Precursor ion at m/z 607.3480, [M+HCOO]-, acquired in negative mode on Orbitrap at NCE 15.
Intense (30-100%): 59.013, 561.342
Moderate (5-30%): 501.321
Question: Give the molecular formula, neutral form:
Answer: C32H50O8
Question: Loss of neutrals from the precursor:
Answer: CH2O2 (formic acid from the adduct) to 561.342
Question: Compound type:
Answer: Cucurbitacins
Question: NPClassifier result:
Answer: Terpenoids; Triterpenoids; Cucurbitane triterpenoids
Question: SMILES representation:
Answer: CC(=O)OC(C)(C)CCC(=O)C(C)(O)C1C(O)CC2(C)C3CC=C4C(CC(O)C(O)C4(C)C)C3(C)C(=O)CC12C
Question: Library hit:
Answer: Cucurbitacin IIa
